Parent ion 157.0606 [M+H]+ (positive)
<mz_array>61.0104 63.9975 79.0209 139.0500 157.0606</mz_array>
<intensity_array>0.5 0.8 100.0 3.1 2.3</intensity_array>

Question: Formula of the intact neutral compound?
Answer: C6H8N2O3
Question: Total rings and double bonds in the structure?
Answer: 4
Question: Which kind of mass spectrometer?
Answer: Orbitrap ID-X
Question: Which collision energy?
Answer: NCE 15
